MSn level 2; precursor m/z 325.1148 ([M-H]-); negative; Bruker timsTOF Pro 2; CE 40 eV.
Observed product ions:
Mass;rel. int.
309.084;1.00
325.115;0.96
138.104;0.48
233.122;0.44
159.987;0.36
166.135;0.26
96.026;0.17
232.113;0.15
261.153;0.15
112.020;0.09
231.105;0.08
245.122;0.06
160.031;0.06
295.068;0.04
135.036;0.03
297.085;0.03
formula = C14H19FN4O2S
smiles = CCn1nc(C(C)(C)C)cc1NS(=O)(=O)c1cncc(F)c1
